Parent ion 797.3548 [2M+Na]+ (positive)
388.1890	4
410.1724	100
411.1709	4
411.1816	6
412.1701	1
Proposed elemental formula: C20H26ClN5O. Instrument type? Bruker timsTOF Pro 2. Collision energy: 40 eV. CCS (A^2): 283.5.
